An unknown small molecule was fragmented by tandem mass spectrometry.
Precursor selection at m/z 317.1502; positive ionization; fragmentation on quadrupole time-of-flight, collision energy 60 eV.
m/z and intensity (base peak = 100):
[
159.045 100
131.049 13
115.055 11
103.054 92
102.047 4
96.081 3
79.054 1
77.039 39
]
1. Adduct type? [M+H]+
2. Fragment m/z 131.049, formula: C9H7O+
3. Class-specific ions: 77.039 = phenyl
4. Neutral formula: C17H20N2O4
5. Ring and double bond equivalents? 9
6. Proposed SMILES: Cc1c(C(=O)N2CCCC(O)(CC(N)=O)C2)oc2ccccc12
7. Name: 2-[3-hydroxy-1-(3-methyl-1-benzofuran-2-carbonyl)piperidin-3-yl]acetamide
